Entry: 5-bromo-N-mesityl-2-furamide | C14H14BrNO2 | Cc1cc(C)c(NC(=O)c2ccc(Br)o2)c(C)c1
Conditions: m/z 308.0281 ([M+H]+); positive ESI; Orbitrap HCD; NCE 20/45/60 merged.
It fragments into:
91.0539|11  116.9332|7  119.0852|36  134.0962|27  137.0959|6  162.0913|15  172.9233|66  308.0284|100
